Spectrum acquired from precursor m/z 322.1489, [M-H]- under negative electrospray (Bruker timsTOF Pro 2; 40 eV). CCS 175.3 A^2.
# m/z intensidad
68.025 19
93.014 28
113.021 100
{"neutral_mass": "323.1558", "formula": "C15H19F2N5O", "fragments": "113.021 C6H3F2-, 93.014 C6H2F-, 68.025 C2H2N3-", "smiles": "CC(c1ccc(F)c(F)c1)N(C)C(=O)NCCCn1cncn1", "name": "1-[1-(3,4-difluorophenyl)ethyl]-1-methyl-3-[3-(1H-1,2,4-triazol-1-yl)propyl]urea"}
